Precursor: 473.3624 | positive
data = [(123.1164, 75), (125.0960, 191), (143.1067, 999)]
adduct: [M+H-H2O]+
formula: C30H50O5
fragments: 143.1067 C8H15O2+; 125.0960 C8H13O+; 123.1164 C9H15+
class: Prenol lipids / Terpene glycosides
np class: Terpenoids; Triterpenoids
smiles: CC(C)(O)C1CCC(C)(C2C(O)CC3(C)C4CC(O)C5C(C)(C)C(O)CCC56CC46CCC23C)O1
name: Cycloastragenol
main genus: Astragalus
instrument: Orbitrap ID-X
collision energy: NCE 15
